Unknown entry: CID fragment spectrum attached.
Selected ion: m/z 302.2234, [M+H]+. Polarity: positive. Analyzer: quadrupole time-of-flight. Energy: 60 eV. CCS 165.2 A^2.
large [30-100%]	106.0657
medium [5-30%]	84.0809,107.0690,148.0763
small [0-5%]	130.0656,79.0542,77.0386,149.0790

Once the [M+H]+ adduct is accounted for, M = 302.2234 - 1.0073 = 301.2161 Da.
Q: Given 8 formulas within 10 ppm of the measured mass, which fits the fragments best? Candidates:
C15H28FN3O2 -1.4 ppm, 20%
C18H27N3O +2.4 ppm, 93%
C16H32NO2P -3.1 ppm, 13%
C11H24FN9 +7.5 ppm, 90%
best_formula=C18H27N3O ppm_error=+2.4 rdbe=7
Annotated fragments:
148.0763 C9H10NO+, loss of C9H18N2
130.0656 C9H8N+, loss of C9H20N2O
106.0657 C7H8N+, loss of C11H20N2O
84.0809 C5H10N+, loss of C13H18N2O
79.0542 C6H7+, loss of C12H21N3O
77.0386 C6H5+, loss of C12H23N3O; phenyl
Rough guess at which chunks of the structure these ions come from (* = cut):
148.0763 *Cc1ccccc1NC(C)=O
106.0657 *Cc1ccccc1N*
84.0809 *CN1CCCC1
79.0542 *c1ccccc1*
We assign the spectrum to N-[2-({2-[(pyrrolidin-1-yl)methyl]pyrrolidin-1-yl}methyl)phenyl]acetamide, formula C18H27N3O, SMILES CC(=O)Nc1ccccc1CN1CCCC1CN1CCCC1.
